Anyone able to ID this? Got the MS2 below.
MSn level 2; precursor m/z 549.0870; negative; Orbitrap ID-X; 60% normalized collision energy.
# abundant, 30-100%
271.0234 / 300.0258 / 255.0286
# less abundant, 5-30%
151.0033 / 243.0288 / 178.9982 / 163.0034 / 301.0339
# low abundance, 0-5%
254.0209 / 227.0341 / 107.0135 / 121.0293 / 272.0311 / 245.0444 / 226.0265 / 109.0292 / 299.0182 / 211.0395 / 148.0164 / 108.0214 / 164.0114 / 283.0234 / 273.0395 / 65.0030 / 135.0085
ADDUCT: [M-H]-
FORMULA: C24H22O15
RDBE: 14
GROUPS: carboxylic acid; ester; phenol; alcohol; glycoside; benzene ring
NAME: Quercetin 3-O-malonylglucoside
SMILES: O=C(O)CC(=O)OCC1OC(Oc2c(-c3ccc(O)c(O)c3)oc3cc(O)cc(O)c3c2=O)C(O)C(O)C1O
